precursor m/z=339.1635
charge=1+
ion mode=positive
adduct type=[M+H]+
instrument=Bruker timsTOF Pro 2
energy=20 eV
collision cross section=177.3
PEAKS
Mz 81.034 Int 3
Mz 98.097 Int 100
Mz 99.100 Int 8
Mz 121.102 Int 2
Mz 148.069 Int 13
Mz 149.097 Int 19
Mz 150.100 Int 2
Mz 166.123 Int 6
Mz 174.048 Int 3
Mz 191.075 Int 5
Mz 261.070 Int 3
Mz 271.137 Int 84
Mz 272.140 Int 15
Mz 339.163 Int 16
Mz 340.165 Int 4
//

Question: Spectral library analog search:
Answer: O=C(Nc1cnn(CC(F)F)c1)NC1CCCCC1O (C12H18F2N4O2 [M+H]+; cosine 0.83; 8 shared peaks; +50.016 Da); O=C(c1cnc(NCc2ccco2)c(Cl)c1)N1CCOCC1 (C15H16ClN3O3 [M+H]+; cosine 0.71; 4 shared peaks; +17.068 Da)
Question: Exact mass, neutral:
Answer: 338.1554
Question: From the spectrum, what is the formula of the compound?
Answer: C16H20F2N4O2
Question: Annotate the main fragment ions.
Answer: 271.137 C12H17F2N4O+, 191.075 C6H9F2N4O+, 148.069 C5H8F2N3+, 98.097 C6H12N+, 81.034 C5H5O+
Question: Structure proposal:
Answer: O=C(Nc1cnn(CC(F)F)c1)N1CCCCCC1c1ccco1
